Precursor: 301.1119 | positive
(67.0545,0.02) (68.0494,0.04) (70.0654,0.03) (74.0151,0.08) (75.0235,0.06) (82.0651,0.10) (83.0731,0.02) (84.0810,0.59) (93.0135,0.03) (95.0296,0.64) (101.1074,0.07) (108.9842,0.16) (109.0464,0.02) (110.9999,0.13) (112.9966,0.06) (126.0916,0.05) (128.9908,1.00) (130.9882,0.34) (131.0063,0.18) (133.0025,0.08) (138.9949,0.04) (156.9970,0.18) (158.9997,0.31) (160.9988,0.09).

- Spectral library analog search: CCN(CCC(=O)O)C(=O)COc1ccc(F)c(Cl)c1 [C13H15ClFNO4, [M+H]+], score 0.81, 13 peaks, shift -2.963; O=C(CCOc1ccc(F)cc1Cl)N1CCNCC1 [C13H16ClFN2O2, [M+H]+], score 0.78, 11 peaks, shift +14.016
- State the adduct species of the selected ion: [M+H]+
- Candidate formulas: C15H16N4OS (+0.5 ppm), C14H18ClFN2O2 (+1.8 ppm), C20H13FN2 (-5.5 ppm), C7H12F4N8O (-8.0 ppm); 41 CHNOPSFCl formulas within 10 ppm
- what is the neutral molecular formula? C14H18ClFN2O2
- Exercise: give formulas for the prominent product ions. 131.0063 C6H5ClF+; 128.9908 C6H3ClF+; 110.9999 C6H4Cl+; 108.9842 C6H2Cl+; 95.0296 C6H4F+; 84.0810 C5H10N+; 82.0651 C5H8N+; 74.0151 C6H2+
- What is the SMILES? NCC1CCN(C(=O)CCOc2ccc(F)cc2Cl)C1
- Instrument: Bruker timsTOF Pro 2
- Energy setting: 60 eV
- Collision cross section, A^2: 162.7
